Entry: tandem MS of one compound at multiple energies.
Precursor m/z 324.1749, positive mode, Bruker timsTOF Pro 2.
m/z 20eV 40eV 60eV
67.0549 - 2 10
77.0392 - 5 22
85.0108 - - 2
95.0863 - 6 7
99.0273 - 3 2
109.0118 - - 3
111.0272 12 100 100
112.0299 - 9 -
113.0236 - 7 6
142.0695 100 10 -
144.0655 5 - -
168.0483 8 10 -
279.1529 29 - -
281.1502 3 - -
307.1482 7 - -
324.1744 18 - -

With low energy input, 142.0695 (C7H12NS+) is the prominent product ion; with high energy input, 111.0272 (C6H7S+) is.
Adduct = [M+H]+
Fragments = 279.1529 C15H23N2OS+; 168.0483 C8H10NOS+; 142.0695 C7H12NS+; 111.0272 C6H7S+; 77.0392 C6H5+
Formula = C16H25N3O2S
Smiles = CN(CCc1cccs1)C(=O)NCC1CCC(C(N)=O)CC1
Name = (1r,4r)-4-[({methyl[2-(thiophen-2-yl)ethyl]carbamoyl}amino)methyl]cyclohexane-1-carboxamide
